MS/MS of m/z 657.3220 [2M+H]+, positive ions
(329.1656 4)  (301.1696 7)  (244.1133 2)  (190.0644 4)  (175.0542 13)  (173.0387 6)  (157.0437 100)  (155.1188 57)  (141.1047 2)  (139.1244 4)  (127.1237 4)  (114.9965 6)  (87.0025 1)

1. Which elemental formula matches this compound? C14H24N4O3S
2. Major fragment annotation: 157.0437 C6H9N2OS+; 155.1188 C8H15N2O+; 114.9965 C3H3N2OS+
3. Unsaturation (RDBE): 5
4. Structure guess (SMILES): CC1C(C)N(S(=O)(=O)c2cn(C(C)C)cn2)C(C)C(=O)N1C
5. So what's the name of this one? 1,3,5,6-tetramethyl-4-{[1-(propan-2-yl)-1H-imidazol-4-yl]sulfonyl}piperazin-2-one
6. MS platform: Bruker timsTOF Pro 2
7. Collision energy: 60 eV
8. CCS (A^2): 240.2
